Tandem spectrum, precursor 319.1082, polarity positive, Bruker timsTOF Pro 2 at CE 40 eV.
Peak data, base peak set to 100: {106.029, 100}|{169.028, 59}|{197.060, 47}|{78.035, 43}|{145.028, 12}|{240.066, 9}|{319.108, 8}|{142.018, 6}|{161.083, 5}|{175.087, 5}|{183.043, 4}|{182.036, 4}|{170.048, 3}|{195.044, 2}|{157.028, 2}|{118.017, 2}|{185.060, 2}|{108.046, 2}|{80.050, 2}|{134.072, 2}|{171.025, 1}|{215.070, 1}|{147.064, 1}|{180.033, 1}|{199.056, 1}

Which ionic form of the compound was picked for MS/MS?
[M+H]+
Molecular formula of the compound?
C14H15ClN6O
What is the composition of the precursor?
C14H16ClN6O+
What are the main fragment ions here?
197.060 C8H10ClN4+, 169.028 C6H6ClN4+, 145.028 C4H6ClN4+, 106.029 C6H4NO+, 78.035 C5H4N+
Name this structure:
5-chloro-N4-[1-(pyridine-3-carbonyl)pyrrolidin-3-yl]pyrimidine-4,6-diamine
Structure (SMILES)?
Nc1ncnc(NC2CCN(C(=O)c3cccnc3)C2)c1Cl
